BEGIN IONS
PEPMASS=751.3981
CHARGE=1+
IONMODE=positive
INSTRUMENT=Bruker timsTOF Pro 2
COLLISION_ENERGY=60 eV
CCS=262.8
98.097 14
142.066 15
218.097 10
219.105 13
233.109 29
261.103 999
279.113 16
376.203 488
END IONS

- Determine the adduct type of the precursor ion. [2M+H]+
- Molecular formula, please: C23H25N3O2
- SMILES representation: O=C(c1cccc(NCc2cnc3ccccc3c2)c1)N1CCC(CO)CC1
